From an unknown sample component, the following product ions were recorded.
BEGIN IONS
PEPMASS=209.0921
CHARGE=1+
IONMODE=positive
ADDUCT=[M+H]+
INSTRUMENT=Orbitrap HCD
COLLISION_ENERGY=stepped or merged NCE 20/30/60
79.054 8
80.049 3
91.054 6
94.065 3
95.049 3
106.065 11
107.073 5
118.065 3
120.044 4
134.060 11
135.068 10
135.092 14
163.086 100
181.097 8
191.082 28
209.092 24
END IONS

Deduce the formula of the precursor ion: C10H13N2O3+. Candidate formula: C10H12N2O3. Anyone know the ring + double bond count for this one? 6. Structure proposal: C1CCc2c(cnn(CC(=O)O)c2=O)C1.
